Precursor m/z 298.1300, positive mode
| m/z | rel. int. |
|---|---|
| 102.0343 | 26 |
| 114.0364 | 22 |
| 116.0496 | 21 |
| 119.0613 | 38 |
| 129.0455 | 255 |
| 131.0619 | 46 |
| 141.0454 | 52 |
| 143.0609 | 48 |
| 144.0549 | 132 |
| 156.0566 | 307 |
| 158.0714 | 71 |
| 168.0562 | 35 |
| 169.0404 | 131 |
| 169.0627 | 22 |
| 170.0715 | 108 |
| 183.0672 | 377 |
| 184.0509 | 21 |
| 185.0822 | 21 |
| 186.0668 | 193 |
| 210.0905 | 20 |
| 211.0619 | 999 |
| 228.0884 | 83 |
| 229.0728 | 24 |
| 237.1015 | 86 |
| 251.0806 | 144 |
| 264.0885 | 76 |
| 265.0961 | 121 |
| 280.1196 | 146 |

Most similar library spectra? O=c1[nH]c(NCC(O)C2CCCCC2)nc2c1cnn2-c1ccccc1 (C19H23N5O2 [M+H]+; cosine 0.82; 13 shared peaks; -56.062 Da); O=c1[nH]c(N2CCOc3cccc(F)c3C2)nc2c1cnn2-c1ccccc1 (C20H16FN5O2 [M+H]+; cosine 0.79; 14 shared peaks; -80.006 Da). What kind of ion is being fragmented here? [M+H]+. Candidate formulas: C15H15N5O2 (+0.5 ppm), C10H15F4N5O (+4.9 ppm), C9H20ClN5O4 (+7.9 ppm), C13H14F3N5 (+8.7 ppm), C10H21FN3O4P (-8.9 ppm); 26 CHNOPSFCl formulas within 10 ppm. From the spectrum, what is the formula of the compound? C15H15N5O2. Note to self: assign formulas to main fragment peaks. 280.1196 C15H14N5O+; 265.0961 C14H11N5O+; 264.0885 C14H10N5O+; 228.0884 C11H10N5O+; 211.0619 C11H7N4O+; 183.0672 C10H7N4+. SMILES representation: O=c1[nH]c(NC2(CO)CC2)nc2c1cnn2-c1ccccc1. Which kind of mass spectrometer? Bruker timsTOF Pro 2. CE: 40 eV. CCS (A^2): 164.8.
